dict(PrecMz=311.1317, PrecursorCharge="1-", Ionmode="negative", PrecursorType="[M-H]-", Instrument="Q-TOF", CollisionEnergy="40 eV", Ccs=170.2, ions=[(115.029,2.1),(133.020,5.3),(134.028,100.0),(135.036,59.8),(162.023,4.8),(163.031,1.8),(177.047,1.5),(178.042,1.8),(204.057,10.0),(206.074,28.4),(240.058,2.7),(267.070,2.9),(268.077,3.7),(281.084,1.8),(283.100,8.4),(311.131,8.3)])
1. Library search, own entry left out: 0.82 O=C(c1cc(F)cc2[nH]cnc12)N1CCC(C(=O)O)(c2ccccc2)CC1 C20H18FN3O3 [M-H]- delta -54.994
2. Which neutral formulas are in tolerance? C17H17FN4O (+1.1 ppm), C13H22F2O6 (+1.7 ppm), C13H23ClF2N2O2 (-8.4 ppm), C17H22F2OS (+9.7 ppm); 35 CHNOPSFCl formulas within 10 ppm
3. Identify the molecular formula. C17H17FN4O
4. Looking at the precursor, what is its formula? C17H16FN4O-
5. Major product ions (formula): 206.074 C10H9FN3O-; 135.036 C7H4FN2-; 134.028 C7H3FN2-
6. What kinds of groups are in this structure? amide; benzene ring; pyridine; imidazole; aryl fluoride
7. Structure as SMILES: [nH]1cnc2c(C(=O)N(CC)C(C)c3cccnc3)cc(F)cc12
8. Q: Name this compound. N-ethyl-6-fluoro-N-[1-(pyridin-3-yl)ethyl]-1H-1,3-benzodiazole-4-carboxamide
